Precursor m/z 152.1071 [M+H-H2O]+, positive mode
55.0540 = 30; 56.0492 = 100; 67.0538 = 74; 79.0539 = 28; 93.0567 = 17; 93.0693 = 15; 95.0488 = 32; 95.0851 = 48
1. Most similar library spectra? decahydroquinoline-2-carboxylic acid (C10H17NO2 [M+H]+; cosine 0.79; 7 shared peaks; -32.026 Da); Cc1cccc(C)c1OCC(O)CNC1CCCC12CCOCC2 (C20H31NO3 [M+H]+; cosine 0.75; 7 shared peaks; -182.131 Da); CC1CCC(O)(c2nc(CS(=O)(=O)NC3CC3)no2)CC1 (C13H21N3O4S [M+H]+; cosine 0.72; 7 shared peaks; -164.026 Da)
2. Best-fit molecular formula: C9H15NO2
3. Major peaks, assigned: 95.0851 C7H11+, 95.0488 C6H7O+, 67.0538 C5H7+, 56.0492 C3H6N+, 55.0540 C4H7+
4. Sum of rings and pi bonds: 3
5. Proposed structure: O=C(O)C1C2CCCC1CNC2
6. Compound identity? 3-azabicyclo[3.3.1]nonane-9-carboxylic acid
7. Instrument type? Orbitrap ID-X
8. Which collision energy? 60% (normalized)
